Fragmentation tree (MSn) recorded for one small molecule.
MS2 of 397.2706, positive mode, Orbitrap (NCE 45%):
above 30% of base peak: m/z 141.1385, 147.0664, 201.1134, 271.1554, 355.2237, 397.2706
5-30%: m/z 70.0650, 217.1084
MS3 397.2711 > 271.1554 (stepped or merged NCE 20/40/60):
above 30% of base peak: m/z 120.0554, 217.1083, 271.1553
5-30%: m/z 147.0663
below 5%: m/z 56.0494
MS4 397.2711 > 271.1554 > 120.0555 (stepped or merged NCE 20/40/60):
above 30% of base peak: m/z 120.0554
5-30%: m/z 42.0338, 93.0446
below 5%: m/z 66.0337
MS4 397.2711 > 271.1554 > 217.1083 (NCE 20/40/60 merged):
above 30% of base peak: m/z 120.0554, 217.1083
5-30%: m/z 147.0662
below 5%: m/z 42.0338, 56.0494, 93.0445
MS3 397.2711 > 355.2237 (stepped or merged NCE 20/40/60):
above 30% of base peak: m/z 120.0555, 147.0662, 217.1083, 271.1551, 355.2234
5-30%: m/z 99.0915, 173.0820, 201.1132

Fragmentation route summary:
C22H33N6O+ -(C7H14N2)-> C15H19N4O+ -(C9H13NO)-> C6H6N3+
C22H33N6O+ -(C7H14N2)-> C15H19N4O+ -(C4H6)-> C11H13N4O+
C22H33N6O+ -(C3H6)-> C19H27N6O+
Which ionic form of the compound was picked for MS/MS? [M+H]+
Formula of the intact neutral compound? C22H32N6O
Output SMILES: CC(C)N1CCN(CC#CCOC2CCN(c3ccc4nccn4n3)CC2)CC1
